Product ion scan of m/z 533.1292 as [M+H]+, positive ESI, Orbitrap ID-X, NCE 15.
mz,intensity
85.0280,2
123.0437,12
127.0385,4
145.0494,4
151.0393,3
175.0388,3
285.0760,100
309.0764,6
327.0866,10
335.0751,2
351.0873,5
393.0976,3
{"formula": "C25H24O13", "class": "Isoflavonoids / Furanoisoflavonoids", "smiles": "O=C(O)CC(=O)OCC1OC(Oc2ccc3c(c2)OCC2c4cc5c(cc4OC32)OCO5)C(O)C(O)C1O"}
